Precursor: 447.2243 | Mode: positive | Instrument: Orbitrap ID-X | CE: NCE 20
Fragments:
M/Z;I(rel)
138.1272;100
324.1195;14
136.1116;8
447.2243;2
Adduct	[M+H-H2O]+
Neutral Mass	464.2275
Candidate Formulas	C28H30F2N2O2 (+0.1 ppm), C19H36ClF3N2O5 (+2.4 ppm), C28H33FN2OS (-4.7 ppm); 94 CHNOPSFCl formulas within 5 ppm
Formula	C28H30F2N2O2
Fragments	324.1195 C20H16F2NO+; 138.1272 C9H16N+; 136.1116 C9H14N+
Smiles	CC1(C)C=C(CN2CC(=Cc3ccc(F)cc3)C(=O)C(=Cc3ccc(F)cc3)C2)C(C)(C)N1O
